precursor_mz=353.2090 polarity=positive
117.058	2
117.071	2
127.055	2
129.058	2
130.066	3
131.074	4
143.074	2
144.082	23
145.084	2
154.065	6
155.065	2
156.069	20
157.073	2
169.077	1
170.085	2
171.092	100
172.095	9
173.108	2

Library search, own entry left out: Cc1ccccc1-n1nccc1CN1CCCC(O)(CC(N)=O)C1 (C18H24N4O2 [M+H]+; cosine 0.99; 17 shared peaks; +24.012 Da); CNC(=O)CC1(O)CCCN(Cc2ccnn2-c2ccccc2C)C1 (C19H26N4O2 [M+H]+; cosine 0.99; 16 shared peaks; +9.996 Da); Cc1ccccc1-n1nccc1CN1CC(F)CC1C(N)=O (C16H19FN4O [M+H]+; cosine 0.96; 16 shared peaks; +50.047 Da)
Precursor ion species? [M+H]+
Deduce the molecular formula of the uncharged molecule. C19H24N6O
Compound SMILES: COC1CN(Cc2ccnn2-c2ccccc2C)CC1c1cn(C)nn1
Q: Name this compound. 4-[(3S,4S)-4-methoxy-1-{[1-(2-methylphenyl)-1H-pyrazol-5-yl]methyl}pyrrolidin-3-yl]-1-methyl-1H-1,2,3-triazole
Instrument: Bruker timsTOF Pro 2
CE: 40 eV
Collision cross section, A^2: 181.5
